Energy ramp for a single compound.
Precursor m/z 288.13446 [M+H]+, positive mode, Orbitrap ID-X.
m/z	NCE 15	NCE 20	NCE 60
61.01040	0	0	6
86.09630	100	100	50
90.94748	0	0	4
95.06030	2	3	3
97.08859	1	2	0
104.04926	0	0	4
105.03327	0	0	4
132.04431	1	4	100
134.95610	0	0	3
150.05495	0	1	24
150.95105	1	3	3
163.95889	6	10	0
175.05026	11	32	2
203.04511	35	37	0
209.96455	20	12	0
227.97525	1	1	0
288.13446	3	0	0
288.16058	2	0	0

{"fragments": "203.04511 C10H7N2O3+; 175.05026 C9H7N2O2+; 86.09630 C5H12N+", "formula": "C15H17N3O3", "smiles": "O=C(Cn1c(=O)[nH]c(=O)c2ccccc21)N1CCCCC1"}
